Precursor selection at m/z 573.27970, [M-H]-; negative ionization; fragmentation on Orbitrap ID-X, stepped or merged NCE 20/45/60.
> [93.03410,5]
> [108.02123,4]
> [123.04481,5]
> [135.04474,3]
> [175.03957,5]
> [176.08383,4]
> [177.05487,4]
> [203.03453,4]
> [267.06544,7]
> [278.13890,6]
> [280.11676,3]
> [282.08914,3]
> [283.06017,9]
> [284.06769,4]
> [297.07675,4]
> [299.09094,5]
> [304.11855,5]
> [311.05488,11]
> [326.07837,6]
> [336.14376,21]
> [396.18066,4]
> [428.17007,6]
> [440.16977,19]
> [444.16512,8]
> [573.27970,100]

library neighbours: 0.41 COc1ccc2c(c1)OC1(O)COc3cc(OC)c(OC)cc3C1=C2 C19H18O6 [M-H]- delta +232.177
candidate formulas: C25H46Cl2F2N4O4 (+1.0 ppm), C26H38N8O7 (+1.1 ppm), C30H42N2O9 (-3.6 ppm), C27H53ClFO3PS2 (+4.1 ppm), C21H44F2N8O4S2 (-4.4 ppm); 185 CHNOPSFCl formulas within 5 ppm
formula: C30H42N2O9
fragments: 444.16512 C23H26NO8-, 440.16977 C24H26NO7-, 336.14376 C17H22NO6-, 283.06017 C16H11O5-, 267.06544 C16H11O4-
rdbe: 11
groups: amide; ketone; phenol; methoxy; tertiary amine; benzene ring; morpholine
smiles: CCc1c(O)cc(O)c(C(=O)c2ccc(OCCN3CCOCC3)c(OC)c2)c1CC(=O)N(CCOC)CCOC
